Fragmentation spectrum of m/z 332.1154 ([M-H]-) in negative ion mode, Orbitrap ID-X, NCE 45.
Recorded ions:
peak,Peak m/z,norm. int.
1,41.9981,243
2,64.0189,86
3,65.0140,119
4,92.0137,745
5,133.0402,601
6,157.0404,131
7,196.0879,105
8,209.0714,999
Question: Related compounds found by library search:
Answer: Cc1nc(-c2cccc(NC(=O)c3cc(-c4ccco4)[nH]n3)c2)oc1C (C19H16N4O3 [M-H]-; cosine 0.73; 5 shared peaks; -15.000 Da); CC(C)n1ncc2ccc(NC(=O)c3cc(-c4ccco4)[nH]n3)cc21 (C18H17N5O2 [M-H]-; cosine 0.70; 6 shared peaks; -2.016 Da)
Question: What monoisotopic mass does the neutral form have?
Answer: 333.1226
Question: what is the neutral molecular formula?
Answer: C18H15N5O2
Question: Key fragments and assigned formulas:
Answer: 133.0402 C7H5N2O-; 65.0140 C3HN2-; 41.9981 CNO-
Question: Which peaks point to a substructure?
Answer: 41.9981 = cyanate
Question: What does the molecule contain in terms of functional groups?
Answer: amide, benzene ring, furan, pyrazole
Question: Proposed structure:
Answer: c1occc1-c1cc(C(=O)Nc2cccc(-n3ccc(C)n3)c2)[nH]n1
